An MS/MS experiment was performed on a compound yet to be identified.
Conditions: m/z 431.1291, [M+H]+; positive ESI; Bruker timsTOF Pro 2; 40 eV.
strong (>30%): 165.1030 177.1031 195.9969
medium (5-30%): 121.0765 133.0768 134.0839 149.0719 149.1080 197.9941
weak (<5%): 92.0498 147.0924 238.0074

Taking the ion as [M+H]+, the neutral mass is 431.1291 - 1.0073 = 430.1218 Da.
255 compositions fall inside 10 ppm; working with C21H20ClFN4O3 (+2.4 ppm; RDBE 13).
What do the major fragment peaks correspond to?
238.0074 C11H6ClFNO2+, loss of C10H15N3O
195.9969 C9H4ClFNO+, loss of C12H17N3O2
134.0839 C8H10N2+, loss of C13H11ClFN2O3
121.0765 C7H9N2+, loss of C14H12ClFN2O3
92.0498 C6H6N+, loss of C15H15ClFN3O3
Possible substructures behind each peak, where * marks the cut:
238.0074 *C(=O)c1c(-c2c(F)cccc2Cl)noc1C
195.9969 *c1onc(-c2c(F)cccc2Cl)c1*
92.0498 *Cc1cccnc1*
It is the C21H20ClFN4O3 compound drawn as Cc1onc(-c2c(F)cccc2Cl)c1C(=O)NCc1cccnc1N1CCOCC1.
